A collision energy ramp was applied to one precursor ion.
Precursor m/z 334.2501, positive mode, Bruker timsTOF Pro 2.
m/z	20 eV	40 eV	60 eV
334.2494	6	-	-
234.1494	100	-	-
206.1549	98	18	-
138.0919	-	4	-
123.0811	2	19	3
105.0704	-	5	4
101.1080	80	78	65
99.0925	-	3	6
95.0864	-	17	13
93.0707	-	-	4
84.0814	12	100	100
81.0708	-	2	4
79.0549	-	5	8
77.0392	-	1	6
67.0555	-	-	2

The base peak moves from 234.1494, C14H20NO2+, at the lowest energy to 84.0814, C5H10N+, at the highest.
Anyone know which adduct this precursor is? [M+H]+. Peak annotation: 234.1494 C14H20NO2+, 206.1549 C13H20NO+, 123.0811 C8H11O+, 101.1080 C5H13N2+, 95.0864 C7H11+, 84.0814 C5H10N+. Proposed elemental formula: C19H31N3O2. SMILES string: CN1CCN(C(=O)C2(NC(=O)C3CC3C3CCC3)CCCC2)CC1. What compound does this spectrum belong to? 2-cyclobutyl-N-[1-(4-methylpiperazine-1-carbonyl)cyclopentyl]cyclopropane-1-carboxamide.
